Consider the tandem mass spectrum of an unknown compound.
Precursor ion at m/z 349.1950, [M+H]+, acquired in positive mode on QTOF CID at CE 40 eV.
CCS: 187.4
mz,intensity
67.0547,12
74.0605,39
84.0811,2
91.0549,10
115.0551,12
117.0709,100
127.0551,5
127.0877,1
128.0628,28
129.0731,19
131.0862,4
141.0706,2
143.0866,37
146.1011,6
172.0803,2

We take [M+H]+, so the intact neutral weighs 349.1950 - 1.0073 = 348.1877 Da.
Only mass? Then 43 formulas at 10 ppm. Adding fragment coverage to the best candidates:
C17H22F2N6 +0.9 ppm, 91%
C19H28N2O2S +1.6 ppm, 100%
C10H25N10O2P -6.4 ppm, 91%
C19H25FN2O3 +8.0 ppm, 97%
C15H24N8S +9.4 ppm, 100%
C19H28N2O2S and C15H24N8S explain the fragments about equally well. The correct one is C19H28N2O2S (+1.6 ppm, RDBE 7).
Fragment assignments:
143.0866 C11H11+, loss of C8H18N2O2S
129.0731 C7H13S+, loss of C12H16N2O2
128.0628 C10H8+, loss of C9H21N2O2S
117.0709 C9H9+, loss of C10H20N2O2S
115.0551 C9H7+, loss of C10H22N2O2S
74.0605 C3H8NO+, loss of C16H21NOS
67.0547 C5H7+, loss of C14H22N2O2S
Taken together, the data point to 3-[3-(ethylsulfanyl)cyclopentyl]-1-(2-phenyloxan-4-yl)urea (C19H28N2O2S; N(C(=O)NC1CCOC(c2ccccc2)C1)C1CCC(SCC)C1).
